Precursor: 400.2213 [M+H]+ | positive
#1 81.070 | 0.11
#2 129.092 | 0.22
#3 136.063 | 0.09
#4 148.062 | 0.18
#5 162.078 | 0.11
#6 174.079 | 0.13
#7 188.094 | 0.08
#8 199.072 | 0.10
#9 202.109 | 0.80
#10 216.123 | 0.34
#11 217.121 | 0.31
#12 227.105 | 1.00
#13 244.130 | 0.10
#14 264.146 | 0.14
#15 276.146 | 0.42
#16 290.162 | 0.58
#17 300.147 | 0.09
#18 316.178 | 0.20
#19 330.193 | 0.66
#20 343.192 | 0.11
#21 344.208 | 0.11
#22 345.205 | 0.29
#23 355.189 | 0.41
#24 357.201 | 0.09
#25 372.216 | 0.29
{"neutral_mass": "399.2131", "formula": "C18H25N9O2", "precursor_ion": "C18H26N9O2+", "smiles": "C(O)C1(Cn2cnc3c(N4CCCC(c5nnn[nH]5)C4)ncnc32)CCOCC1", "instrument": "Bruker timsTOF Pro 2", "collision_energy": "40 eV", "ccs": "197.2"}
